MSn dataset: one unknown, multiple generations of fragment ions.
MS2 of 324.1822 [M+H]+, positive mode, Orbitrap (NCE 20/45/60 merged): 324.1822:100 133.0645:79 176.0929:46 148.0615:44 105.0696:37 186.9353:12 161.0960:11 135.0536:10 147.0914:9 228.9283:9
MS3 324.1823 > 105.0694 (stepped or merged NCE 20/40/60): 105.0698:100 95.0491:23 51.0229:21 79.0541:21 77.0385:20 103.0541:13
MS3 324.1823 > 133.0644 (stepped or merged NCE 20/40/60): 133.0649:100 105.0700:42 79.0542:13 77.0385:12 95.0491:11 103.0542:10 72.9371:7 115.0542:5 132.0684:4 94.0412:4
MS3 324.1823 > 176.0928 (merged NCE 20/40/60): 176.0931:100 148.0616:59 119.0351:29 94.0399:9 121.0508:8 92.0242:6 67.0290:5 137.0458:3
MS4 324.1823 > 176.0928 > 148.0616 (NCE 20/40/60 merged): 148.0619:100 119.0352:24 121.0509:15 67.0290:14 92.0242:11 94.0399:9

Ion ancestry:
C18H22N5O+ -(C10H13N5O)-> C8H9+
C18H22N5O+ -(C9H13N5)-> C9H9O+
C18H22N5O+ -(C10H12O)-> C8H10N5+ -(C2H4)-> C6H6N5+
{"formula": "C18H21N5O", "smiles": "CCOc1ccc2c(c1)CCN(c1ncnc3c1ncn3CC)C2"}
